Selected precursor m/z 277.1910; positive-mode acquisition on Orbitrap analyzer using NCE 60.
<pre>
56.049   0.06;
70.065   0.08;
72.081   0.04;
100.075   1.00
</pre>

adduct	[M+H]+
formula	C16H24N2O2
diagnostic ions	100.075 = methylene-morpholinium
class	Indoles and derivatives
smiles	C(C1CCc2[nH]c(C)c(CC)c2C1=O)N1CCOCC1
name	Molindone
